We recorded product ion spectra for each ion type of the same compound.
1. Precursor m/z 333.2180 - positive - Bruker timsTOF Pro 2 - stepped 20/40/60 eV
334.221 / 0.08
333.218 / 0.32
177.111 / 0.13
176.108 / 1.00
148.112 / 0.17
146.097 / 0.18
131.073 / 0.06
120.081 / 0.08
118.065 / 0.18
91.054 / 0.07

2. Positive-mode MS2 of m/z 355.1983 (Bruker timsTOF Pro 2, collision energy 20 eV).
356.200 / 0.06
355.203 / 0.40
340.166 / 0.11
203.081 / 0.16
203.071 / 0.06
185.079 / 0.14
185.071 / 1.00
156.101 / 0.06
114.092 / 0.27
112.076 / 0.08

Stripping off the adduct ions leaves 332.2107 from 333.2180 as [M+H]+, 332.2091 from 355.1983 as [M+Na]+.
Question: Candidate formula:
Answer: C19H28N2O3
Question: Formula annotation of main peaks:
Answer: from the [M+H]+ precursor, 176.108 C11H14NO+; 148.112 C10H14N+; 146.097 C10H12N+; 120.081 C8H10N+; 118.065 C8H8N+
Question: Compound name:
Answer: N,2-dimethyl-N-{[2-(morpholin-4-yl)phenyl]methyl}oxane-3-carboxamide
Question: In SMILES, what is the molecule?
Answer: CC1OCCCC1C(=O)N(C)Cc1ccccc1N1CCOCC1
